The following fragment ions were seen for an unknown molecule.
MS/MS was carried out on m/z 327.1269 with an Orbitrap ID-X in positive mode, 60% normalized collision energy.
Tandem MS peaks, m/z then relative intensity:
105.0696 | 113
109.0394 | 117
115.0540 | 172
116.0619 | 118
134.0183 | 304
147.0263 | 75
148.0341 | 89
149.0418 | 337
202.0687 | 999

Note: [M+H]+ assumed; M = 327.1269 - 1.0073 = 326.1196 Da.
Mass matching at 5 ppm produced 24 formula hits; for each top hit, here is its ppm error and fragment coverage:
C17H18N4OS -1.6 ppm, 100%
C11H17F3N4O4 -1.7 ppm, 61%
C9H20ClFN8S -2.4 ppm, 70%
C16H22O5S +2.5 ppm, 52%
C10H15FN10S +3.2 ppm, 95%
m/z 109.0394 fits C5H5N2O+ from C17H18N4OS but has no sub-formula in C10H15FN10S.
Fragment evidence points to C17H18N4OS; deviation -1.6 ppm, 11 rings plus double bonds.
Which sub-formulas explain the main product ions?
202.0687 C12H12NS+, loss of C5H7N3O
109.0394 C5H5N2O+, loss of C12H14N2S
Suggested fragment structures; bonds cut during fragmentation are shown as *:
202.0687 *CCc1nc(-c2ccccc2)c(C)s1
109.0394 *C(=O)c1ccnn1C
The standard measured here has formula C17H18N4OS and structure Cc1sc(CCNC(=O)c2ccnn2C)nc1-c1ccccc1.
